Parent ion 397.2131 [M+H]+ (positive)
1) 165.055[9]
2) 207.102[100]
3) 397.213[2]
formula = C23H28N2O4
fragments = 207.102 C12H15O3+, 165.055 C9H9O3+
smiles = CCCOc1ccc(C(=O)N2CCCN(C(C)=O)c3ccccc32)cc1OCC
instrument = Bruker timsTOF Pro 2
collision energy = 20 eV
ccs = 199.1
